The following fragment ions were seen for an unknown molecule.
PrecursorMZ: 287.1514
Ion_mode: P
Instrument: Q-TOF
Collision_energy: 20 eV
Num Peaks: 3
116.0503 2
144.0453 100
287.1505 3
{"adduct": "[M+H]+", "precursor_ion": "C15H19N4O2+", "formula": "C15H18N4O2", "rdbe": "9", "groups": "amide; tertiary amine; benzene ring; indole; piperazine", "name": "2-[4-(1H-indole-6-carbonyl)piperazin-1-yl]acetamide", "smiles": "C1CN(CC(N)=O)CCN1C(=O)c1ccc2cc[nH]c2c1"}
